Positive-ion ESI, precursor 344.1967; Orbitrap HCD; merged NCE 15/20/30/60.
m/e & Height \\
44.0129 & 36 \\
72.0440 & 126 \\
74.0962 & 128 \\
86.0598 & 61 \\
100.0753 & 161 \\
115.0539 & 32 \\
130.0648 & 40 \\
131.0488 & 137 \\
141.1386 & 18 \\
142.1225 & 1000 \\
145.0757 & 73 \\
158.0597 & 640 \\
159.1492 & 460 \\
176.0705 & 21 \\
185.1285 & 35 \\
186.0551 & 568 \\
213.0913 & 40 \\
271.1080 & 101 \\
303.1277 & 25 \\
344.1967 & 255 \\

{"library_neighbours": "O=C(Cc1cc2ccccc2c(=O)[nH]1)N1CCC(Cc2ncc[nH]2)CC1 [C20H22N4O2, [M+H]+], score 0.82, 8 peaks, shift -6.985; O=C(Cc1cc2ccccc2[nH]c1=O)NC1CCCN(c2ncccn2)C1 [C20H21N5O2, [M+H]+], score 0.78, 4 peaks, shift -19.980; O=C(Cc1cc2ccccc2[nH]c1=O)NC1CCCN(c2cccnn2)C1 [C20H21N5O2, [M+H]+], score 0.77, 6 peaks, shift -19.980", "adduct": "[M+H]+", "candidate_formulas": "C19H25N3O3 (-0.5 ppm), C9H23F2N9O3 (+0.7 ppm), C10H27FN7O3P (-0.8 ppm), C11H27ClFN7O2 (-1.3 ppm), C14H25F4N3O2 (+3.3 ppm); 18 CHNOPSFCl formulas within 5 ppm", "formula": "C19H25N3O3", "precursor_ion": "C19H26N3O3+", "smiles": "CCN(CC)C(=O)CCCNC(=O)Cc1cc2ccccc2c(=O)[nH]1", "name": "N,N-diethyl-4-[2-(1-oxo-1,2-dihydroisoquinolin-3-yl)acetamido]butanamide"}
